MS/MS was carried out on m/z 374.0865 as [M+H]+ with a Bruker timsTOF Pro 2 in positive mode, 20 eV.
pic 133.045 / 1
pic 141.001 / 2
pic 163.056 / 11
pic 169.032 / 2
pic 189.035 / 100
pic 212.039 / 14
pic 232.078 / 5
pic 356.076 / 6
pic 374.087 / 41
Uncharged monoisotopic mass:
373.0784
What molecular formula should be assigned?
C19H16FNO4S
Which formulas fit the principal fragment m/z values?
356.076 C19H15FNO3S+; 232.078 C13H11FNO2+; 189.035 C11H6FO2+; 163.056 C10H8FO+
Functional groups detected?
amide, sulfone, benzene ring, furan, aryl fluoride
Inferred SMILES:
O=C(NCCS(=O)(=O)c1ccccc1)c1ccc(-c2ccccc2F)o1
